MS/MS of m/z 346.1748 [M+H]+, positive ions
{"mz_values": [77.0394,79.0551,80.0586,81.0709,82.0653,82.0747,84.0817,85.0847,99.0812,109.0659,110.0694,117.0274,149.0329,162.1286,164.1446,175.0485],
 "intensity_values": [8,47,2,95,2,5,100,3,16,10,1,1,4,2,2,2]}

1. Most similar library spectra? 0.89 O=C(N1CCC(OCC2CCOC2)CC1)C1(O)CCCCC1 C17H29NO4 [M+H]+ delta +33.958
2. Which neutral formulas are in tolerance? C13H23F4N3O3 (-0.1 ppm), C9H22F3N9S (+1.2 ppm), C16H22F3N3O2 (+3.2 ppm), C13H29ClFN3O2S (+6.4 ppm); 46 CHNOPSFCl formulas within 10 ppm
3. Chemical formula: C16H22F3N3O2
4. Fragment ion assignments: 99.0812 C6H11O+; 84.0817 C5H10N+; 81.0709 C6H9+
5. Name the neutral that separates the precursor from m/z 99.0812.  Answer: C10H12F3N3O
6. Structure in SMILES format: O=C(N1CCCC(n2ccc(C(F)(F)F)n2)C1)C1(O)CCCCC1
7. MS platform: Bruker timsTOF Pro 2
8. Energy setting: 60 eV
